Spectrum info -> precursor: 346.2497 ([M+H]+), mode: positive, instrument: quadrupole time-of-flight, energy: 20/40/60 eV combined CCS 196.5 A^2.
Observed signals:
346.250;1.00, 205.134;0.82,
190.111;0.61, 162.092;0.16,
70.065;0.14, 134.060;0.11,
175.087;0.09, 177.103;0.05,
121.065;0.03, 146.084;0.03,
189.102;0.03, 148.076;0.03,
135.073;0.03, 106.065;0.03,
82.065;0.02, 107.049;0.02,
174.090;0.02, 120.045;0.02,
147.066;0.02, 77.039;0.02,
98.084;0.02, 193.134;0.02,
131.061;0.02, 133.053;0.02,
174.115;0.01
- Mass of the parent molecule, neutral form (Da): 345.2416
- Give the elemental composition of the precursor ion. C20H32N3O2+
- Fragment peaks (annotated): 205.134 C12H17N2O+; 190.111 C11H14N2O+; 162.092 C10H12NO+; 134.060 C8H8NO+; 70.065 C4H8N+
- Formula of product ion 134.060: C8H8NO+
- Assign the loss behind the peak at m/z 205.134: C8H15NO
- Proposed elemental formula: C20H31N3O2
- How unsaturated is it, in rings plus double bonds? 7
- Groups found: amide, methoxy, tertiary amine, aniline nitrogen, benzene ring, piperazine
- Enter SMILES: COc1ccccc1N1CCN(CCC(=O)NC2CCCCC2)CC1
- What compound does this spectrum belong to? N-cyclohexyl-3-[4-(2-methoxyphenyl)piperazin-1-yl]propanamide
